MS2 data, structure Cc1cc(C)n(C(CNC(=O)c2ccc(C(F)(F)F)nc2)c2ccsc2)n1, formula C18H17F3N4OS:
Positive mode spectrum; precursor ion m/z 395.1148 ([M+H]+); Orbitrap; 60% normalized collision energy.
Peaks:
MINOR: 56.049,146.021 [C6H3F3N+]
MODERATE: 164.031
MAJOR: 97.076 [C5H9N2+],174.016 [C7H3F3NO+]
